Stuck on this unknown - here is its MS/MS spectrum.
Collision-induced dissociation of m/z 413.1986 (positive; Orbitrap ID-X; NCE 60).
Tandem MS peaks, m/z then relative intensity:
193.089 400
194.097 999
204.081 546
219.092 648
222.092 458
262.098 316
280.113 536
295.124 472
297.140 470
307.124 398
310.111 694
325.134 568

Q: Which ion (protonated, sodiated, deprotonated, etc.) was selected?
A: [M+H]+
Q: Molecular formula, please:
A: C25H24N4O2
Q: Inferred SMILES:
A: CN(C)Cc1cccc(N=C(c2ccccc2)c2c(O)[nH]c3cc(C(N)=O)ccc23)c1
